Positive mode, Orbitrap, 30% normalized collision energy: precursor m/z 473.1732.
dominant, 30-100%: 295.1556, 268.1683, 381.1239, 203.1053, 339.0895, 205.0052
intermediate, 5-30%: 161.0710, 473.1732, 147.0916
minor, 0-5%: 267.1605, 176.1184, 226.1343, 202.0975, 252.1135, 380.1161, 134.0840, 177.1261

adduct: [M+H]+
neutral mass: 472.1666
candidate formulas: C13H28ClF3N6O7 (-0.2 ppm), C33H25FS (-0.4 ppm), C27H25ClN4O2 (-1.4 ppm), C20H21F5N6O2 (+2.8 ppm), C16H26FN10O2PS (-4.9 ppm); 157 CHNOPSFCl formulas within 5 ppm
formula: C27H25ClN4O2
fragments: 381.1239 C21H20ClN3O2+, 339.0895 C19H16ClN2O2+, 295.1556 C17H19N4O+
class: Benzenoids > Benzene and substituted derivatives > Anilides
groups: amide, secondary amine, aniline nitrogen, benzene ring, pyridine, piperazine, furan
smiles: O=C(c1ccc(-c2ccc(Cl)cc2)o1)N(Cc1ccccn1)c1ccc(N2CCNCC2)cc1
name: MK2-IN-1
